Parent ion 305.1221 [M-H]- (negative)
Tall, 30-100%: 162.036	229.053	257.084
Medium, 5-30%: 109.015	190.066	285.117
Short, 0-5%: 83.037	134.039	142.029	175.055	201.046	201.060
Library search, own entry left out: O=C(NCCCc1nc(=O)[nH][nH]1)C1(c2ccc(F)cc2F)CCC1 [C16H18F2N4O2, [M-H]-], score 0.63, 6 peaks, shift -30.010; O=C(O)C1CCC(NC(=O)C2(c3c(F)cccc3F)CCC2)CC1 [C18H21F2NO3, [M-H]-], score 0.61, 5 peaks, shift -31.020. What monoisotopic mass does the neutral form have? 306.1292. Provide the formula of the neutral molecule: C15H16F2N4O. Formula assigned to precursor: C15H15F2N4O-. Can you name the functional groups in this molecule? amide; benzene ring; aryl fluoride. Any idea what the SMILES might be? n1cn(CC)c(NC(=O)C2(c3ccc(F)cc3F)CCC2)n1. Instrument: Bruker timsTOF Pro 2. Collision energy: 20/40/60 eV combined. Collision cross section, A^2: 168.8.
